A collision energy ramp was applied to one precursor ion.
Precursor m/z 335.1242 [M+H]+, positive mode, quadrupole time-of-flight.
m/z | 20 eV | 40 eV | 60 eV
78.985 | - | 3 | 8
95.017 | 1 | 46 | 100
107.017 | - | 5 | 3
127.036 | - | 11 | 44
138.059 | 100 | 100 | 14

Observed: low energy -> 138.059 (C4H12NO2S+) base peak; high energy -> 95.017 (C2H7O2S+) base peak.
Determine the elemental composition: C14H20F2N2O3S. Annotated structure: CC(CNC(=O)N(C)CCS(C)(=O)=O)c1ccc(F)c(F)c1.
